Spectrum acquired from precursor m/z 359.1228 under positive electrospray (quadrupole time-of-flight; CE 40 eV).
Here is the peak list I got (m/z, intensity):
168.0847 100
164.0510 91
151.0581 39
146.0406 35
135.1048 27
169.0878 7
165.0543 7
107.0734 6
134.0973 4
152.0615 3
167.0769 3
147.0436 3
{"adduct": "[M+H]+", "formula": "C19H19FN2O2S", "smiles": "Cc1c(NC(=O)C2CC(=O)Nc3cc(F)ccc32)sc2c1CCCC2", "name": "7-fluoro-N-(3-methyl-4,5,6,7-tetrahydro-1-benzothiophen-2-yl)-2-oxo-1,2,3,4-tetrahydroquinoline-4-carboxamide"}
